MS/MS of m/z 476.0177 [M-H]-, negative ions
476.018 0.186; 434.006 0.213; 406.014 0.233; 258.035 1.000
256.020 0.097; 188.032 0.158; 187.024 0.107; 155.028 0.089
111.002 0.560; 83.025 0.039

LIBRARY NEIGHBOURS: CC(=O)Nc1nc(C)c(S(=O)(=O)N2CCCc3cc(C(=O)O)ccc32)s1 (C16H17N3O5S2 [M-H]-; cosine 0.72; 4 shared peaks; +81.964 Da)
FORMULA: C15H13F6N3O4S2
FRAGMENTS: 434.006 C13H10F6N3O3S2-, 406.014 C14H11F3N3O4S2-, 111.002 C4H3N2S-
NEUTRAL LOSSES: C2H2O (ketene) to 434.006
CLASS: Benzenoids > Benzene and substituted derivatives > Sulfanilides
SMILES: CC(=O)Nc1nc(C)c(S(=O)(=O)Nc2ccc(C(O)(C(F)(F)F)C(F)(F)F)cc2)s1
INSTRUMENT: Orbitrap ID-X
COLLISION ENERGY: 30% (normalized)
